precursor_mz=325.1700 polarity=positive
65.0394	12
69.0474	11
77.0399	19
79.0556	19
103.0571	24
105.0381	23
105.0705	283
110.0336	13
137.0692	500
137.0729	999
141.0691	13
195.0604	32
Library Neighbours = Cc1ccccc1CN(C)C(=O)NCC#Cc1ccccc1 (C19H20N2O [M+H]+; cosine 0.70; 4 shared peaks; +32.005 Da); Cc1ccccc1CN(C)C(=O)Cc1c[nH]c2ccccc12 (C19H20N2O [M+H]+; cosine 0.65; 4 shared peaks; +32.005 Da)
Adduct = [M+H]+
Formula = C15H24N4O2S
Groups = amide; thioether; pyrazole
Smiles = CC(C)c1cc(C(=O)N2CSCC2C(=O)NC(C)(C)C)n[nH]1
Instrument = Bruker timsTOF Pro 2
Collision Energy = 40 eV
Ccs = 178.8
